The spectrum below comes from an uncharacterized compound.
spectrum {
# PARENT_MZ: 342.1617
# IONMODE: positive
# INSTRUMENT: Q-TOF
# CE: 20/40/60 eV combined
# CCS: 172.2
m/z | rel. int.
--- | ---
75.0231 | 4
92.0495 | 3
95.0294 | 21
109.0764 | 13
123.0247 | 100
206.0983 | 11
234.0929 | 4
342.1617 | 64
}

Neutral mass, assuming [M+H]+: 342.1617 - 1.0073 = 341.1544 Da.
formula_candidates=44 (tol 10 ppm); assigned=C19H20FN3O2; error=+1.4 ppm; rdbe=11
MS2 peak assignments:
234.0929 C13H13FNO2+, loss of C6H8N2
206.0983 C12H13FNO+, loss of C7H8N2O
123.0247 C7H4FO+, loss of C12H17N3O
109.0764 C6H9N2+, loss of C13H12FNO2
95.0294 C6H4F+, loss of C13H17N3O2
Match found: C19H20FN3O2 / O=C(NCc1cccnc1)C1CCN(C(=O)c2ccccc2F)CC1
